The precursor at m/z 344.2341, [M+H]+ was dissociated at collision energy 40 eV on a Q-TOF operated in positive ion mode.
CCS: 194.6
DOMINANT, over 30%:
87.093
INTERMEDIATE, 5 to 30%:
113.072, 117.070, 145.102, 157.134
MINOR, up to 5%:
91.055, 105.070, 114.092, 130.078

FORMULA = C20H29N3O2
SMILES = CC(C)C(=O)N1CCN(C(=O)NC2CC(C)(c3ccccc3)C2)CC1
